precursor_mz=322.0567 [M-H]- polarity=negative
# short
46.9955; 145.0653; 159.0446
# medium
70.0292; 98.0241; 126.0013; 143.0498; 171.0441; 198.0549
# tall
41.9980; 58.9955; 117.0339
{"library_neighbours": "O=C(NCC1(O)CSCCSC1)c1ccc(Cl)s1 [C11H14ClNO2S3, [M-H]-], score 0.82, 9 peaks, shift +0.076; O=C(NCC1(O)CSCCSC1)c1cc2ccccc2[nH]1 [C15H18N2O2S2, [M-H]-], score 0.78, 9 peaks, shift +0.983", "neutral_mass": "323.0650", "candidate_formulas": "C7H14Cl2F3N7 (0.0 ppm), C12H13ClF3N3O2 (-2.7 ppm), C15H17NO3S2 (-3.1 ppm); 37 CHNOPSFCl formulas within 5 ppm", "formula": "C15H17NO3S2", "fragments": "117.0339 C8H5O-, 58.9955 C2H3S-, 41.9980 CNO-", "diagnostic_ions": "41.9980 = cyanate", "groups": "amide, alcohol, thioether, benzene ring, furan", "smiles": "O=C(NCC1(O)CSCCSC1)c1cc2ccccc2o1", "instrument": "Orbitrap ID-X", "collision_energy": "60% (normalized)"}
